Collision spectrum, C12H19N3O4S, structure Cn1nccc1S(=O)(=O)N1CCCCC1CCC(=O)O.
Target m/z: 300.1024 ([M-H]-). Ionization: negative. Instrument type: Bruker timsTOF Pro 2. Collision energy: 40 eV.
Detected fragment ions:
160.019 / 100.0 C4H6N3O2S-
145.007 / 67.7 C4H5N2O2S-
256.114 / 51.3 C11H18N3O2S-
81.046 / 24.5 C4H5N2-
77.966 / 10.4 NO2S-
63.964 / 3.3 O2S-
64.970 / 3.3 HO2S-
96.057 / 3.1
Collision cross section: 166.7
